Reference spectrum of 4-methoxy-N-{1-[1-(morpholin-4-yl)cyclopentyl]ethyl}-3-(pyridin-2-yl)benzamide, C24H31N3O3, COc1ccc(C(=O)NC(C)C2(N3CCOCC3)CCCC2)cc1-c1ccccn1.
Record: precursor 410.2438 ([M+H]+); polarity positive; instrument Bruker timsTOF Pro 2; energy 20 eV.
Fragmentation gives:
m/z,RA,label
212.072,19,C13H10NO2+
229.098,12,C13H13N2O2+
323.177,100,C20H23N2O2+
410.244,72,C24H32N3O3+
Ion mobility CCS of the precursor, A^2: 206.0
